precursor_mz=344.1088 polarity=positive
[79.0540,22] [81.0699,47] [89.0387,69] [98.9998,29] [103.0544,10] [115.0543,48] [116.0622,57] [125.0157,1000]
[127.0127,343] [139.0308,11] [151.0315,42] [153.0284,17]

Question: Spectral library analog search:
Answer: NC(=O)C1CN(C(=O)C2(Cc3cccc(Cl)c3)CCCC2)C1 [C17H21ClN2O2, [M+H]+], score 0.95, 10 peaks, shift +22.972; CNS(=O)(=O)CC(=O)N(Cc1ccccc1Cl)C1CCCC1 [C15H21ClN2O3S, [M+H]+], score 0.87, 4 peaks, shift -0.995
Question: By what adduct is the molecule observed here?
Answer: [M+H]+
Question: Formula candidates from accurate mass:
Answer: C10H17F3N5O3P (-1.7 ppm), C16H22ClNO3S (+1.8 ppm), C11H19F6NO2S (-7.4 ppm), C12H18ClN7OS (+9.7 ppm); 76 CHNOPSFCl formulas within 10 ppm
Question: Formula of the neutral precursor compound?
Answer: C16H22ClNO3S
Question: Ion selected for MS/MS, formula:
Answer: C16H23ClNO3S+
Question: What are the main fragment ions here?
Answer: 151.0315 C9H8Cl+; 125.0157 C7H6Cl+; 116.0622 C9H8+; 115.0543 C9H7+; 89.0387 C7H5+; 81.0699 C6H9+
Question: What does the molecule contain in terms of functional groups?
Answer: amide; sulfone; benzene ring; aryl chloride
Question: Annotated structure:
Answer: CS(=O)(=O)CCNC(=O)C1(c2cccc(Cl)c2)CCCCC1
Question: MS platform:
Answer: Bruker timsTOF Pro 2
Question: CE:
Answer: 60 eV
Question: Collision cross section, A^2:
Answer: 178.9
